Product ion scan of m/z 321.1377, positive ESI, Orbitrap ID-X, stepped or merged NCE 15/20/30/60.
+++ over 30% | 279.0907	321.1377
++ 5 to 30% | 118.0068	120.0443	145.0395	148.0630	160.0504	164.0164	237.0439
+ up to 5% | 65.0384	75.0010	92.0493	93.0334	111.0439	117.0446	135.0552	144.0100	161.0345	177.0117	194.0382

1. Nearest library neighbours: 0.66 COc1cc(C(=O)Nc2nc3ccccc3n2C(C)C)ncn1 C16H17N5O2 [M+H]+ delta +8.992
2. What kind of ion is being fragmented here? [M+H]+
3. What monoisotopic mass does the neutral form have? 320.1307
4. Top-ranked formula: C15H20N4O2S
5. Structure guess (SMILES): CCCSc1n[nH]c(=O)nc1Nc1ccccc1OC(C)C
6. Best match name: 5-(2-isopropoxyanilino)-6-(propylsulfanyl)-1,2,4-triazin-3(2H)-one
